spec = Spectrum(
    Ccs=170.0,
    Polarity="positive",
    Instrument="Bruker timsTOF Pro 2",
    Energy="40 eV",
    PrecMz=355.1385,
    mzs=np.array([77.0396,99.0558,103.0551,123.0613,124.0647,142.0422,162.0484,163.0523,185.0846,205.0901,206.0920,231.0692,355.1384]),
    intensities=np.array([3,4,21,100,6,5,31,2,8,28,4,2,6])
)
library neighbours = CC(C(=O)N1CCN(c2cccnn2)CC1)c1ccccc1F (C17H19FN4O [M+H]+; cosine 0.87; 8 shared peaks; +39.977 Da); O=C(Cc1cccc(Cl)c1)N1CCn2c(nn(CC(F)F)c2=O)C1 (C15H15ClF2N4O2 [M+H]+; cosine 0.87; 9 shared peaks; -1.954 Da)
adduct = [M+H]+
formula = C16H17F3N4O2
precursor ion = C16H18F3N4O2+
fragments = 205.0901 C7H11F2N4O+
groups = amide; benzene ring; aryl fluoride
smiles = CC(C(=O)N1CCn2c(nn(CC(F)F)c2=O)C1)c1cccc(F)c1
